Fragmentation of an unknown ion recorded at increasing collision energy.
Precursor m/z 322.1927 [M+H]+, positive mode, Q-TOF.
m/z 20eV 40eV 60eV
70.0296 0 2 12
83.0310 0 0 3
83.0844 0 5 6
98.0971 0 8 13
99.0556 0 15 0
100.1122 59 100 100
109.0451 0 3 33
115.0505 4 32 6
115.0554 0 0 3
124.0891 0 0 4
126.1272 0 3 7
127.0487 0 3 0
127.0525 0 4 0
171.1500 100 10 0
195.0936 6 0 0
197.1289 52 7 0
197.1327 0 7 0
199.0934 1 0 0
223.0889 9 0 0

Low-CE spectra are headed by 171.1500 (C9H19N2O+); high-CE spectra are headed by 100.1122 (C6H14N+).
What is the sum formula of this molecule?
C17H24FN3O2
Molecular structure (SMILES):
CC(NC(=O)NCc1cccc(F)c1)C(=O)N1CCCCC1C
